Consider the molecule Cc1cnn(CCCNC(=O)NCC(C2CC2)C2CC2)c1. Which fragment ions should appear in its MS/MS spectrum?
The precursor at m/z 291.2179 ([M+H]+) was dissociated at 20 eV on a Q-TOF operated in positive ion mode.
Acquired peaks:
intense (> 30 %): m/z 166.0979 [C8H12N3O+]
moderate (5–30 %): m/z 123.0919 [C7H11N2+]	126.1280 [C8H16N+]	140.1184 [C7H14N3+]	209.1653 [C12H21N2O+]	291.2180 [C16H27N4O+]
faint (≤ 5 %): m/z 109.1014 [C8H13+]
CCS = 177.0
